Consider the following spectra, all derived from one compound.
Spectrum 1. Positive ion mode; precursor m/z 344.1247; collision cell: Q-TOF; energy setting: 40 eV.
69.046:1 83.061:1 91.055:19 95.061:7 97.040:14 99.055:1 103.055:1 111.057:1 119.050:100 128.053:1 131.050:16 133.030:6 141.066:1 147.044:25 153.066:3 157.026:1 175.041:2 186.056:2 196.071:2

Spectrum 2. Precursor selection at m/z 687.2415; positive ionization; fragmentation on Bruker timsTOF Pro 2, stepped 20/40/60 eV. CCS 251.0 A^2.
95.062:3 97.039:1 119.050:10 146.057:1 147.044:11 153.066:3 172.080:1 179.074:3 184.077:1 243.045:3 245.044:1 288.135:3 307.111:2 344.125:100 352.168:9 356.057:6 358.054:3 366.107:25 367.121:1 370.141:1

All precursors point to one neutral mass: 343.1174 from 344.1247 as [M+H]+; 343.1171 from 687.2415 as [2M+H]+.
Formula: C17H17N3O5
Fragments: from the [M+H]+ precursor, 147.044 C9H7O2+; 131.050 C9H7O+; 119.050 C8H7O+; 97.040 C4H5N2O+; 91.055 C7H7+
Name: 3-{3-[(3-methyl-1,2,4-oxadiazol-5-yl)methoxy]azetidine-1-carbonyl}-3,4-dihydro-1H-2-benzopyran-1-one
Smiles: Cc1noc(COC2CN(C(=O)C3Cc4ccccc4C(=O)O3)C2)n1
